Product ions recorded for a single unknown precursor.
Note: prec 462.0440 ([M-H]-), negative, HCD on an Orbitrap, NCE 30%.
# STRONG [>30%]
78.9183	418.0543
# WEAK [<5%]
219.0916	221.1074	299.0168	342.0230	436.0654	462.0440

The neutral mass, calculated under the [M-H]- assumption, is 462.0440 + 1.0073 = 463.0513 Da.
Elemental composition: C23H18BrN3O3, -4.1 ppm, RDBE 16.
My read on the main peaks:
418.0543 C22H17BrN3O-, loss of carbon dioxide (CO2)
78.9183 Br-, loss of C23H17N3O3; bromide
Possible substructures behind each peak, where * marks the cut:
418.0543 *c1ccc(-n2c(C)cc(C=C(C#N)C(=O)Nc3cccc(Br)c3)c2C)cc1
All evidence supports C23H18BrN3O3 with the connectivity c1cc(Br)cc(NC(=O)C(C#N)=Cc2cc(C)n(-c3ccc(C(=O)O)cc3)c2C)c1.
